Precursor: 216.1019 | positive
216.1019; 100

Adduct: [M+H]+
Formula: C13H13NO2
Instrument: Orbitrap ID-X
Collision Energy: 20% (normalized)
